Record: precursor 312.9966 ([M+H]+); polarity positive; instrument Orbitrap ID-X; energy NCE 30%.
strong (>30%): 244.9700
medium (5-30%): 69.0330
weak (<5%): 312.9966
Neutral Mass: 311.9891
Formula: C13H10Cl2N2OS
Fragments: 244.9700 C9H7Cl2N2S+; 69.0330 C4H5O+
Smiles: O=C(Nc1nc(-c2ccc(Cl)c(Cl)c2)cs1)C1CC1
